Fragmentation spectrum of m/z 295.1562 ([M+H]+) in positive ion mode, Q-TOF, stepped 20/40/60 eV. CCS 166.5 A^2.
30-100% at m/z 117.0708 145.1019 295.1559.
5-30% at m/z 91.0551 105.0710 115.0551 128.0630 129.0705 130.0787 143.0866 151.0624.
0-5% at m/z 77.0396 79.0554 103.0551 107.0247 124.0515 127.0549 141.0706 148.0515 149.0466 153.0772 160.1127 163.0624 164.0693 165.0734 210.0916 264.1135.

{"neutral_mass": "294.1481", "fragments": "145.1019 C11H13+; 117.0708 C9H9+; 91.0551 C7H7+", "formula": "C17H18N4O", "rdbe": "11", "smiles": "Cc1noc2ncnc(NCC3CCCc4ccccc43)c12"}
